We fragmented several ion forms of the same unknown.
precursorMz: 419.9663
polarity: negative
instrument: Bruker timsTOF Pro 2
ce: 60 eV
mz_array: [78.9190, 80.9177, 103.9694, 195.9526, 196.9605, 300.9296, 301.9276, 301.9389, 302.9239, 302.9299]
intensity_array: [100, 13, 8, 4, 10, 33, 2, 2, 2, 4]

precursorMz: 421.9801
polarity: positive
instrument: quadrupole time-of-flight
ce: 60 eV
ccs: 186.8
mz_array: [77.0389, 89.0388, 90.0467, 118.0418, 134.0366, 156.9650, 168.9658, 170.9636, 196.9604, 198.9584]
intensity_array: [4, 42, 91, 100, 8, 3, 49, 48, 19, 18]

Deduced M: 420.9736 from 419.9663 as [M-H]-, 420.9728 from 421.9801 as [M+H]+.
{"formula": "C16H12BrN3O4S", "fragments": "from the [M+H]+ precursor, 196.9604 C8H6BrO+; 168.9658 C7H6Br+; 90.0467 C7H6+; 89.0388 C7H5+; 77.0389 C6H5+", "smiles": "O=S(=O)(Nc1nnc(-c2ccccc2)o1)c1cc(Br)cc2c1OCC2", "name": "5-bromo-N-(5-phenyl-1,3,4-oxadiazol-2-yl)-2,3-dihydro-1-benzofuran-7-sulfonamide"}
